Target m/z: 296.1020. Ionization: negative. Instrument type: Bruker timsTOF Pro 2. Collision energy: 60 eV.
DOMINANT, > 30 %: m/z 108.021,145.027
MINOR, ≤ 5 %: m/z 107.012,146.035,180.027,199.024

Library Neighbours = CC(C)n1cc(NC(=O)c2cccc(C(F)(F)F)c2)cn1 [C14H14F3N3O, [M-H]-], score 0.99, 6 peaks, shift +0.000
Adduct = [M-H-H2O]-
Neutral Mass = 315.1195
Formula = C14H16F3N3O2
Fragments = 145.027 C7H4F3-, 108.021 C4H2N3O-
Groups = lactam, urea, benzene ring, piperazine, trifluoromethyl
Smiles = CCNC(=O)N1CCNC(=O)C1c1ccccc1C(F)(F)F
